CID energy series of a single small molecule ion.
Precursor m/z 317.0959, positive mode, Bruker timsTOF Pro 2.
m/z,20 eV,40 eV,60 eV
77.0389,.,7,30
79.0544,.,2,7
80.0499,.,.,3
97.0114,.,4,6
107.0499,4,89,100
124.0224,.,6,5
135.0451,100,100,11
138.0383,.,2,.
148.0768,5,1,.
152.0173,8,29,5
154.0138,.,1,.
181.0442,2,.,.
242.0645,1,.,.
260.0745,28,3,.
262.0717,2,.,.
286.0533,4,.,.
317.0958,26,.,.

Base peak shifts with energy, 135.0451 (C8H7O2+) first, then 107.0499 (C7H7O+) at the top of the ramp.
Determine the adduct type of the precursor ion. [M+H]+
Peak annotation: 152.0173 C7H6NOS+, 135.0451 C8H7O2+, 107.0499 C7H7O+, 77.0389 C6H5+
Formula: C16H16N2O3S
Connectivity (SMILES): CN(Cc1ccc(C(=O)O)cc1)C(=O)c1csc(C2CC2)n1
